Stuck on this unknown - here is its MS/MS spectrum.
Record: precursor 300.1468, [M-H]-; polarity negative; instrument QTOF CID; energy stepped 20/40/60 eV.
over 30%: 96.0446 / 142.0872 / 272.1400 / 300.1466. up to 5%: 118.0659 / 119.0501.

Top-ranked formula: C15H19N5O2
Write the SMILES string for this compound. CCOC1CC(C(=O)NCc2ccc(-c3nnn[nH]3)cc2)C1
